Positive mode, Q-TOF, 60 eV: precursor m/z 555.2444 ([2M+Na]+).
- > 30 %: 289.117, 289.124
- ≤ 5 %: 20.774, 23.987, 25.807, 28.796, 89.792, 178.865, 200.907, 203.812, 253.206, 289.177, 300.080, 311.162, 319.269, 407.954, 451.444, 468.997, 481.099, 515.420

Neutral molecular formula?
C13H18N2O4
What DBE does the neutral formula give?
6
Which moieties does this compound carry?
carboxylic acid, amide, pyrrolidine
Please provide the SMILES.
Cc1noc(C)c1CC(=O)N1CCC(C)(C(=O)O)C1
